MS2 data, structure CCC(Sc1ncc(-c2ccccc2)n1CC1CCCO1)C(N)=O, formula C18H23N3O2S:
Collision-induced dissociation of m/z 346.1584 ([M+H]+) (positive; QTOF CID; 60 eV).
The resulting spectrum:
big peaks: m/z 117.057, 118.065, 149.030, 175.033, 176.041, 177.047
mid-size peaks: m/z 91.054, 104.050, 132.069, 144.071, 148.022, 157.083, 159.014, 178.046, 201.048, 217.079
